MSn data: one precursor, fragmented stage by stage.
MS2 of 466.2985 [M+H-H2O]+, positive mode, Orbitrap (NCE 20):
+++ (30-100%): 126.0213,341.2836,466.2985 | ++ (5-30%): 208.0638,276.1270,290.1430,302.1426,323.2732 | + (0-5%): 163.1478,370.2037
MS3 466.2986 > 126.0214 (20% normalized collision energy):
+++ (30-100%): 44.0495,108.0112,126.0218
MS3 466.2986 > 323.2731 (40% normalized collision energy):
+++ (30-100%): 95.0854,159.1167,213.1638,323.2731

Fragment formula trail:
C26H44NO4S+ -(C24H36O)-> C2H8NO3S+
C26H44NO4S+ -(C2H9NO4S)-> C24H35+
Based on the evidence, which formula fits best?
C26H45NO5S
What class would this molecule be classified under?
Steroids and steroid derivatives
Annotated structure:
CC(CCC(=O)NCCS(=O)(=O)O)C1CCC2C3CCC4CC(O)CCC4(C)C3CCC12C
Q: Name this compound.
Taurolithocholic acid
Common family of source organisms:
Hominidae
